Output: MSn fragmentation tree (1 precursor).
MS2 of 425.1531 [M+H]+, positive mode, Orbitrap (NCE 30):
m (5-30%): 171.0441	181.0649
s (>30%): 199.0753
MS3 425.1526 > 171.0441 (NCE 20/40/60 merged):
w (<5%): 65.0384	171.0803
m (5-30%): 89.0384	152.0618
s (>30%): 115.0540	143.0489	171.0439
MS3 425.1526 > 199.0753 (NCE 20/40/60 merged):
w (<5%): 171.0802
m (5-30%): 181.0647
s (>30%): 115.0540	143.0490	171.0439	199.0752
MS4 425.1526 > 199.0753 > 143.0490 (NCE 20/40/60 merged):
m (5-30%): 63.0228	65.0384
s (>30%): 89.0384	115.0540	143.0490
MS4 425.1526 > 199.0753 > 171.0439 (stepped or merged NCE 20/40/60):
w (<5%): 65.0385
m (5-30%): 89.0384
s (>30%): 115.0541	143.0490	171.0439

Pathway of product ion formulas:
C23H25N2O4S+ -(C12H18N2O2S)-> C11H7O2+
C23H25N2O4S+ -(C10H14N2O2S)-> C13H11O2+ -(C3H4O)-> C10H7O+
C23H25N2O4S+ -(C10H14N2O2S)-> C13H11O2+ -(C2H4)-> C11H7O2+
Formula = C23H24N2O4S
Smiles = CCOc1ccc2ccccc2c1C(=O)Nc1ccc(N2CCCCS2(=O)=O)cc1
